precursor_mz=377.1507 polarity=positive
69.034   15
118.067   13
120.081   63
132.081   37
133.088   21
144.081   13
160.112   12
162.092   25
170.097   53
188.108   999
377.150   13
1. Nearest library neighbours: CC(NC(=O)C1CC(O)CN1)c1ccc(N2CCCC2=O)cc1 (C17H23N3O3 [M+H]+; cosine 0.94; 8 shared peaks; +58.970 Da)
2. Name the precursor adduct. [M+H]+
3. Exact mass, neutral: 376.1423
4. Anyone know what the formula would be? C22H20N2O4
5. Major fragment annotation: 188.108 C12H14NO+; 170.097 C12H12N+; 132.081 C9H10N+; 120.081 C8H10N+
6. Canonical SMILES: CC(NC(=O)c1cc(=O)c2ccccc2o1)c1ccc(N2CCCC2=O)cc1
7. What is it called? 4-oxo-N-{1-[4-(2-oxopyrrolidin-1-yl)phenyl]ethyl}-4H-chromene-2-carboxamide
8. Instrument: Bruker timsTOF Pro 2
9. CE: stepped 20/40/60 eV
10. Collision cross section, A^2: 183.5
